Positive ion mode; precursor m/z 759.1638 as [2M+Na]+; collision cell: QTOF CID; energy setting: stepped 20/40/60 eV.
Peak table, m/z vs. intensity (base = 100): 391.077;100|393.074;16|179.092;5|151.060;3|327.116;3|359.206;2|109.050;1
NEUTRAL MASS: 368.0864
FORMULA: C16H20N2O4S2
SMILES: CC(C(=O)NCC1CCCO1)S(=O)(=O)Cc1nc2ccccc2s1
